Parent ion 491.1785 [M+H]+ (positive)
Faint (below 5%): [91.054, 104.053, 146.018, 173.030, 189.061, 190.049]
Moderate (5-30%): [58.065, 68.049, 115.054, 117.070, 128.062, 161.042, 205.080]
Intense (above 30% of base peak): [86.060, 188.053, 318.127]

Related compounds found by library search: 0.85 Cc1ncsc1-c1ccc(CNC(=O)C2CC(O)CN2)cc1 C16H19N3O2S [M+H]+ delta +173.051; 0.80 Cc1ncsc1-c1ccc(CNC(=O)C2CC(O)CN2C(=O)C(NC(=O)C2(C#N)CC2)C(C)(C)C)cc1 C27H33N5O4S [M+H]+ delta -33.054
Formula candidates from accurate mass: C23H30N4O4S2 (+0.8 ppm), C14H27F5N4O9 (+2.9 ppm), C21H32F5O3PS (-3.6 ppm), C28H24F6O (-3.9 ppm); 179 CHNOPSFCl formulas within 5 ppm
Molecular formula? C23H30N4O4S2
Annotated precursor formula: C23H31N4O4S2+
Notable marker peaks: 91.054 = benzyl/tropylium
Substructure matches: amide; alcohol; thiol; benzene ring; pyrrolidine; thiazole
Structure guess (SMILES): CC(=O)NC(C(=O)N1CC(O)CC1C(=O)NCc1ccc(-c2scnc2C)cc1)C(C)(C)S
MS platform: Orbitrap ID-X, MSn scans merged into one pseudo-MS2
Which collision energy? merged NCE 15/20/40/60
